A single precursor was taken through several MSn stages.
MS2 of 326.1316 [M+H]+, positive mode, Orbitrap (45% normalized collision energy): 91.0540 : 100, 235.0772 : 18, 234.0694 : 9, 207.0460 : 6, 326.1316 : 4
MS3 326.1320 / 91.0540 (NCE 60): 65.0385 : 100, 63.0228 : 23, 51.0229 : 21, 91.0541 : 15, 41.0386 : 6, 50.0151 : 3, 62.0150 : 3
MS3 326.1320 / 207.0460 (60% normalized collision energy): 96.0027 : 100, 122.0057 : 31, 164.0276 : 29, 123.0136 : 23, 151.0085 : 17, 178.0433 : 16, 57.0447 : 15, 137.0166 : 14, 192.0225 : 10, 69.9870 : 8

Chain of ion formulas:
C18H20N3OS+, minus C11H13N3OS gives C7H7+
C18H20N3OS+, minus C9H11 gives C9H9N3OS+
Formula	C18H19N3OS
Smiles	c12c(sc3nc(NCc4ccccc4)n(C)c(=O)c13)CCCC2
